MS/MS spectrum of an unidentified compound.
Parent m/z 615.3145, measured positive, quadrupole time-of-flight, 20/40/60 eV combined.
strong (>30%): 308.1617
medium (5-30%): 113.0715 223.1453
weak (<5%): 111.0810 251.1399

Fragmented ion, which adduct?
[2M+H]+
Formula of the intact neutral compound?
C15H21N3O4
What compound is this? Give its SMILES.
CC(C)C1(C)CC(=O)N(Cc2cc(=O)n(C)c(=O)n2C)C1=O
